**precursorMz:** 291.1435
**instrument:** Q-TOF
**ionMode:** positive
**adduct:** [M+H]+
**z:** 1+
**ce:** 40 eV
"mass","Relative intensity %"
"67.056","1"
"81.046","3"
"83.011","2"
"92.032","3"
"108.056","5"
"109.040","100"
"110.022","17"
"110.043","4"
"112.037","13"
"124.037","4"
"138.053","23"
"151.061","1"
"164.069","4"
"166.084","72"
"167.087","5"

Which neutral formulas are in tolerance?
C12H17F3N4O (+2.7 ppm), C10H22F3N2O2P (-3.0 ppm), C14H26O2S2 (-4.1 ppm), C17H22O2S (+7.5 ppm), C7H20F2N6O2S (+8.9 ppm); 21 CHNOPSFCl formulas within 10 ppm
Molecular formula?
C12H17F3N4O
What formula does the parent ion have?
C12H18F3N4O+
Annotation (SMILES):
Cn1cnc(C(=O)NC2CCN(CC(F)(F)F)CC2)c1
Proposed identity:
1-methyl-N-[1-(2,2,2-trifluoroethyl)piperidin-4-yl]-1H-imidazole-4-carboxamide
